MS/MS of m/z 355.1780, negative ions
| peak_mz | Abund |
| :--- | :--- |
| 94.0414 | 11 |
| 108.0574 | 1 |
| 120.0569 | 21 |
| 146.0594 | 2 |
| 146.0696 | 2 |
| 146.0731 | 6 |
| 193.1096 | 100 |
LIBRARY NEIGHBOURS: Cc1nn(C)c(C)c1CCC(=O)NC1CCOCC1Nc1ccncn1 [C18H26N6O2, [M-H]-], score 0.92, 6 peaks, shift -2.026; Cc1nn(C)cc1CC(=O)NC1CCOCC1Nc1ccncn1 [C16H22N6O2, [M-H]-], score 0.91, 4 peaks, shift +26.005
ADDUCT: [M-H]-
CANDIDATE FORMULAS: C10H26FN8O3P (+0.9 ppm), C19H24N4O3 (+1.2 ppm), C17H29N2O4P (-3.4 ppm); 51 CHNOPSFCl formulas within 10 ppm
FORMULA: C19H24N4O3
FRAGMENTS: 193.1096 C9H13N4O-; 120.0569 C6H6N3-; 94.0414 C4H4N3-
SMILES: COc1ccccc1CCC(=O)NC1CCOCC1Nc1ccncn1
INSTRUMENT: Bruker timsTOF Pro 2
COLLISION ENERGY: 40 eV
CCS: 185.6
